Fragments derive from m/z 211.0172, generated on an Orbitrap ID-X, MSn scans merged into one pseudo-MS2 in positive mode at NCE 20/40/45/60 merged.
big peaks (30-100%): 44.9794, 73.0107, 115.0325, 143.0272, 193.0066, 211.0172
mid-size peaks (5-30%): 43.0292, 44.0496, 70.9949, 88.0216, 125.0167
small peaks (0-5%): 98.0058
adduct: [M+H]+
candidate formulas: C8H6N2O3S (0.0 ppm), C11H2F4 (+3.1 ppm), C8H4ClFN4 (-4.4 ppm); 7 CHNOPSFCl formulas within 5 ppm
formula: C8H6N2O3S
fragments: 193.0066 C8H5N2O2S+, 125.0167 C5H5N2S+
neutral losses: H2O (water) to 193.0066
rdbe: 7
smiles: Cc1csc2ncc(C(=O)O)c(=O)n12
